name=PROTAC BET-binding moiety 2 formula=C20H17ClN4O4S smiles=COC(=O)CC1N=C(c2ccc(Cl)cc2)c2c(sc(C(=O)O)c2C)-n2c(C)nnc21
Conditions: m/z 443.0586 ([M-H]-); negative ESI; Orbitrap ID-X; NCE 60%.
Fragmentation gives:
ion 325.031: 100 | ion 291.033: 65 | ion 334.061: 65 | ion 70.996: 39 | ion 215.039: 37 | ion 333.053: 35 | ion 264.034: 33 | ion 307.072: 32 |
ion 324.015: 30 | ion 283.007: 30 | ion 282.001: 30 | ion 306.061: 28
